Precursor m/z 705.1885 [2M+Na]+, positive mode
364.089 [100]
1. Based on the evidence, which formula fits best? C15H14F3N3O3
2. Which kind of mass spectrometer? Bruker timsTOF Pro 2
3. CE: 60 eV
4. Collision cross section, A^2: 236.3
